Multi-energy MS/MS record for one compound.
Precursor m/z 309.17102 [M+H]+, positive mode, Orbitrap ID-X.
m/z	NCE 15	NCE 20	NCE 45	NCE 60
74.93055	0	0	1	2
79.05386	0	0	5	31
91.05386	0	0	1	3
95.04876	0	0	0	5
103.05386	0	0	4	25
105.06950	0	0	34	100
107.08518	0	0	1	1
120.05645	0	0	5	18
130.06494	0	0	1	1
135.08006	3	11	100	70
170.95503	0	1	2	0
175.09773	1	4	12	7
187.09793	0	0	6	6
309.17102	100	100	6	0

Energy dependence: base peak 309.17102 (C18H21N4O+) at low CE -> 105.06950 (C8H9+) at high CE.
Q: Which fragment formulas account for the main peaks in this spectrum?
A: 175.09773 C9H11N4+, 135.08006 C9H11O+, 105.06950 C8H9+, 103.05386 C8H7+, 79.05386 C6H7+
Q: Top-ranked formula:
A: C18H20N4O
Q: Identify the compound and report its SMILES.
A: COc1cccc(CCNc2nccn3nc(C4CC4)cc23)c1
